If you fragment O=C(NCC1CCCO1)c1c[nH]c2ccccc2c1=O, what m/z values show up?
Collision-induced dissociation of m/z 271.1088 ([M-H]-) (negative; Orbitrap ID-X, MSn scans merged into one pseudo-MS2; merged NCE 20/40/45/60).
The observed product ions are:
#peak_mz;Relative intensity
65.9985;108
102.0350;37
116.0507;42
143.0373;36
144.0453;999
159.0327;58
169.0408;41
271.1088;429
